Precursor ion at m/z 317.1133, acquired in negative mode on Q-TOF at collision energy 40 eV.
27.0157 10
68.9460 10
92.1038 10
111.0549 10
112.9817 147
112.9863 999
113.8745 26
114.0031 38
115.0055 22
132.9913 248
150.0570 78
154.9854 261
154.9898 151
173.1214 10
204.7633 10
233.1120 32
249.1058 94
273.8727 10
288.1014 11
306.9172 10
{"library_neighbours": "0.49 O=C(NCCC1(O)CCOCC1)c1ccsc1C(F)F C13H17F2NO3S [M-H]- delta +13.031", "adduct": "[M-H]-", "formula": "C14H20F2N2O2S", "fragments": "249.1058 C13H17N2OS-, 233.1120 C13H17N2S-, 150.0570 C8H8NO2-, 132.9913 C5H3F2S-, 112.9863 C5H2FS-", "name": "2-(difluoromethyl)-N-[4-(2-hydroxyethyl)-1-methylpiperidin-4-yl]thiophene-3-carboxamide", "smiles": "CN1CCC(CCO)(NC(=O)c2ccsc2C(F)F)CC1"}
